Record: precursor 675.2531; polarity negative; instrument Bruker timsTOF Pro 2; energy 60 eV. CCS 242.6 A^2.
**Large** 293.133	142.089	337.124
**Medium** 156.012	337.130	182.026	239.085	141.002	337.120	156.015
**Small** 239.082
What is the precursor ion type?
[2M-H]-
Chemical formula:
C16H22N2O4S
Q: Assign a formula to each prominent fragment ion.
293.133 C15H21N2O2S-; 239.085 C11H15N2O2S-; 182.026 C8H8NO2S-; 156.012 C6H6NO2S-; 142.089 C7H12NO2-; 141.002 C6H5O2S-
Output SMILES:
O=C(O)C1(CN2CCCN(S(=O)(=O)c3ccccc3)CC2)CC1
